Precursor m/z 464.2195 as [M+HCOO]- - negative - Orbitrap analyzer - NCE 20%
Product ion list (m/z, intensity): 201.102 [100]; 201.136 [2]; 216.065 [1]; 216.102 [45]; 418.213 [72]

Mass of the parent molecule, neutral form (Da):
419.2209
Deduce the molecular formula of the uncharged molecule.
C25H29N3O3
Detected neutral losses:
CH2O2 (formic acid from the adduct) to 418.213
Record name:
1-(3-CYCLOBUTANEAMIDOPHENYL)-5-OXO-N-[4-(PROPAN-2-YL)PHENYL]PYRROLIDINE-3-CARBOXAMIDE
Proposed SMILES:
CC(C)c1ccc(NC(=O)C2CC(=O)N(c3cccc(NC(=O)C4CCC4)c3)C2)cc1
